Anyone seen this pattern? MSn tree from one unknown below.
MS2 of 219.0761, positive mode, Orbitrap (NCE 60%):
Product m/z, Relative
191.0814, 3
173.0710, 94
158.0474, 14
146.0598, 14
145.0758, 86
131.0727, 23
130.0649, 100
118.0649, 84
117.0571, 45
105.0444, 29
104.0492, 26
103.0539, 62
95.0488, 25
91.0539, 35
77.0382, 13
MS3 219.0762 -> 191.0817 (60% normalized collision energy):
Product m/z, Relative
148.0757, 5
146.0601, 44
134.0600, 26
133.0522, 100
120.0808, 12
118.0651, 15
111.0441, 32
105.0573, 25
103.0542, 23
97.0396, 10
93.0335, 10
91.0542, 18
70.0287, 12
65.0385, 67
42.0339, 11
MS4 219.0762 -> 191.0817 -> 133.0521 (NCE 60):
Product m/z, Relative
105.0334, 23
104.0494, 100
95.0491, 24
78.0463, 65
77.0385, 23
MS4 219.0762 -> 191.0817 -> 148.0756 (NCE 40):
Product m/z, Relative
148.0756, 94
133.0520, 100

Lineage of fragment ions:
C11H11N2O3+ -(CO)-> C10H11N2O2+ -(CHNO)-> C9H10NO+
Precursor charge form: [M+H]+. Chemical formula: C11H10N2O3. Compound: 3-(5-methyl-2-oxo-2,3-dihydro-1H-imidazol-1-yl)benzoic acid. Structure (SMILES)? Cc1c[nH]c(=O)n1-c1cccc(C(=O)O)c1.
